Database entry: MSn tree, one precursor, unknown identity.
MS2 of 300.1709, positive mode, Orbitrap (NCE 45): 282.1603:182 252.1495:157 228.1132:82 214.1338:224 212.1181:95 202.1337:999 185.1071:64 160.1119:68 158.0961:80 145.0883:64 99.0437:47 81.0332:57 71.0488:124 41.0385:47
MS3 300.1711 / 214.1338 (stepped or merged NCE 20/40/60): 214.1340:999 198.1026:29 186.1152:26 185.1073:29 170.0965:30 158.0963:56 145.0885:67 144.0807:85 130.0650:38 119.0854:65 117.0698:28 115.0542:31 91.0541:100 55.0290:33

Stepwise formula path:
C17H22N3O2+, minus C4H6O2 gives C13H16N3+
adduct: [M+H]+
formula: C17H21N3O2
smiles: Cc1cc(C)c(-c2cc(NC(=O)C3CCOC3)n[nH]2)cc1C
